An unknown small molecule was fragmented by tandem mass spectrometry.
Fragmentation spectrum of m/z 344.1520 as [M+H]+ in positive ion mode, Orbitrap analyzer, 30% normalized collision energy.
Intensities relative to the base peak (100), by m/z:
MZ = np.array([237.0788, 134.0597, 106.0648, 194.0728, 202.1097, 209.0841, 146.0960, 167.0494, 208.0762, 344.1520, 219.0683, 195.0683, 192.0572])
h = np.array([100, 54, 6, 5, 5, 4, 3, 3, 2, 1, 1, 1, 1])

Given [M+H]+, one obtains M = 344.1520 - 1.0073 = 343.1447 Da.
5 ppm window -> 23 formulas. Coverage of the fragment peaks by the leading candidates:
C18H22N3O2P -0.7 ppm, 100%
C17H18FN5O2 +0.8 ppm, 100%
C19H22ClN3O -1.2 ppm, 100%
Fragment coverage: C19H22ClN3O equals C18H22N3O2P. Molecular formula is C19H22ClN3O (-1.2 ppm, RDBE 10).
Fragment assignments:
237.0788 C12H14ClN2O+, loss of C7H9N
209.0841 C11H14ClN2+, loss of C8H9NO
194.0728 C11H13ClN+, loss of C8H10N2O
146.0960 C10H12N+, loss of C9H11ClN2O
134.0597 C8H8NO+, loss of C11H15ClN2
106.0648 C7H8N+, loss of C12H15ClN2O
Substructure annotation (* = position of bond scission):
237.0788 *C(=O)N1CCN(c2ccc(C)c(Cl)c2)CC1
209.0841 *N1CCN(c2ccc(C)c(Cl)c2)CC1
194.0728 *CCN(CC*)c1ccc(C)c(Cl)c1
134.0597 *C(=O)N(C)c1ccccc1
Compound: Cc1ccc(N2CCN(C(=O)N(C)c3ccccc3)CC2)cc1Cl; Formula: C19H22ClN3O
